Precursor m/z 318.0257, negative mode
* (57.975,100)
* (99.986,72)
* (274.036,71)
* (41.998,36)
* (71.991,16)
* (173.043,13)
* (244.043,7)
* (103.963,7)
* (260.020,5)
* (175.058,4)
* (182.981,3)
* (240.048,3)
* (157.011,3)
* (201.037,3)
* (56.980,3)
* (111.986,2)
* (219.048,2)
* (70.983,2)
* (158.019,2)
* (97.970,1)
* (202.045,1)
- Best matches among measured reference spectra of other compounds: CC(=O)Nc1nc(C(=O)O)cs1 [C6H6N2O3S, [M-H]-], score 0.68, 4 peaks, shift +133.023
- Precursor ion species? [M-H]-
- Give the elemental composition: C15H13NO3S2
- MS2 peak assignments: 274.036 C14H12NOS2-; 99.986 C3H2NOS-; 71.991 C2H2NS-; 57.975 CNS-; 41.998 CNO-
- Likely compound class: Amino acids, peptides, and analogues
- functional_groups: carboxylic acid; lactam; thioether; benzene ring
- Identify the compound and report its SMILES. CC(=Cc1ccccc1)C=C1SC(=S)N(CC(=O)O)C1=O
- Putative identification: Epalrestate
- Which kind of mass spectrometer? Orbitrap ID-X, MSn scans merged into one pseudo-MS2
- Collision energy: stepped or merged NCE 15/20/40/60
